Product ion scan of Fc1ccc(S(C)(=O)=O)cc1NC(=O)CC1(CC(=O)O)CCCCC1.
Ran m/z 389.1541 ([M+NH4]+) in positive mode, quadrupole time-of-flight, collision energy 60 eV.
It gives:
81.070[100] / 93.070[46] / 95.084[39] / 119.085[27] / 123.081[83] / 188.018[73] / 214.031[25] / 216.013[60]
Ion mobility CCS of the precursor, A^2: 190.9
